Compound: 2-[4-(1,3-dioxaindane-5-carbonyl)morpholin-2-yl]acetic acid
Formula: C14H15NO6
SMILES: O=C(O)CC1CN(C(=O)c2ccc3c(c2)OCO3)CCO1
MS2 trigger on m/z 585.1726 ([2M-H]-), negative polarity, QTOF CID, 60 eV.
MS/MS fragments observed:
m/e | I | Annotation
----- | ----- | -----
121.0291 | 20 | C7H5O2-
165.0194 | 100 | 
208.0602 | 6 | C10H10NO4-
